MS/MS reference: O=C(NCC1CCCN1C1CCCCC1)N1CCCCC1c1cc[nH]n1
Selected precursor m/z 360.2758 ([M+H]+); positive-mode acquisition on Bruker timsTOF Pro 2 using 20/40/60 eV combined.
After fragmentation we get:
* 81.0453[3.4]
* 83.0862[5.0]
* 84.0814[14.9]
* 127.0869[35.5]
* 135.0920[13.9]
* 152.1186[15.5]
* 209.1652[100.0]
* 360.2766[76.9]
